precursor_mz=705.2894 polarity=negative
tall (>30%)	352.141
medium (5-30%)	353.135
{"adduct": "[2M-H]-", "formula": "C18H19N5O3", "fragments": "352.141 C18H18N5O3-", "rdbe": "12", "instrument": "Bruker timsTOF Pro 2", "collision_energy": "20 eV", "ccs": "245.2"}
